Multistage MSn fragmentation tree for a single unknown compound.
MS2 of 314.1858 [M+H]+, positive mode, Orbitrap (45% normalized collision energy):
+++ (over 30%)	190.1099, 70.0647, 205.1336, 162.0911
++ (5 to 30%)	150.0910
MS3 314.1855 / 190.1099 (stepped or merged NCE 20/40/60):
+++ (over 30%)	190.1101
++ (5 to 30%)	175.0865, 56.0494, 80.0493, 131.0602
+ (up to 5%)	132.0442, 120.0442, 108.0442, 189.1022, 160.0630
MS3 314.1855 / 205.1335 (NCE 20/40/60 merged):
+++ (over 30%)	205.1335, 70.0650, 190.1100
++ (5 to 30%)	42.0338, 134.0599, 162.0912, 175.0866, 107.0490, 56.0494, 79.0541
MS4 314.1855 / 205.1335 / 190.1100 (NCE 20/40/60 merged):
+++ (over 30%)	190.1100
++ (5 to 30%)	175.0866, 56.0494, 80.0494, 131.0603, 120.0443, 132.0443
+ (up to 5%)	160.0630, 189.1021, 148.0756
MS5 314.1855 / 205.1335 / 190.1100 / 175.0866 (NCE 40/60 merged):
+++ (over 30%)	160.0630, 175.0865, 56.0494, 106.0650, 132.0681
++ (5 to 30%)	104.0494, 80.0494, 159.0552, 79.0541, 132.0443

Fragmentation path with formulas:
C18H24N3O2+, minus C7H10NO gives C11H14N2O+
C18H24N3O2+, minus C6H7NO gives C12H17N2O+, minus CH3 gives C11H14N2O+, minus CH3 gives C10H11N2O+
1. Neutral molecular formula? C18H23N3O2
2. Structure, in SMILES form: COc1ccccc1N1CCN(Cc2cc(C3CC3)on2)CC1
